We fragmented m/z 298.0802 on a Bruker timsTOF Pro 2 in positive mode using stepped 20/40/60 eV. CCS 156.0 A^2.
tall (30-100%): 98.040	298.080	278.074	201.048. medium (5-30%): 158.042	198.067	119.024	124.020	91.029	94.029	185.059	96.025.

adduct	[M+H]+
neutral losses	FH (hydrogen fluoride) to 278.074
formula	C13H10F3N3O2
smiles	O=C(Nc1cccc(OCC(F)F)n1)c1ccncc1F
